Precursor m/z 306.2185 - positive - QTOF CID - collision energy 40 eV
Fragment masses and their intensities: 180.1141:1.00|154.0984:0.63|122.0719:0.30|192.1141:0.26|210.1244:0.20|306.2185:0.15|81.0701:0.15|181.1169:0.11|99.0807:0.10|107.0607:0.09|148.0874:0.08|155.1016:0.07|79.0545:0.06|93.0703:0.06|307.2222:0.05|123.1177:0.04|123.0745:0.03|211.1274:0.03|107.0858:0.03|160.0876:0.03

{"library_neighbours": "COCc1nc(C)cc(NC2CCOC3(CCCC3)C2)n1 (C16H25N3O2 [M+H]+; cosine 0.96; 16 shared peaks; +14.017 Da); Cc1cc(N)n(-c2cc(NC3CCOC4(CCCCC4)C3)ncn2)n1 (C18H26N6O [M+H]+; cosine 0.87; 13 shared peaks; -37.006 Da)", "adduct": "[M+H]+", "neutral_mass": "305.2103", "candidate_formulas": "C17H27N3O2 (+2.9 ppm), C12H28ClN7 (+5.7 ppm), C10H24FN9O (+8.0 ppm); 9 CHNOPSFCl formulas within 10 ppm", "formula": "C17H27N3O2", "precursor_ion": "C17H28N3O2+", "fragments": "210.1244 C10H16N3O2+, 192.1141 C10H14N3O+, 180.1141 C9H14N3O+, 154.0984 C7H12N3O+, 122.0719 C6H8N3+, 107.0607 C6H7N2+, 99.0807 C6H11O+, 81.0701 C6H9+", "smiles": "COCc1nc(C)cc(NC2CCOC3(CCCCC3)C2)n1"}
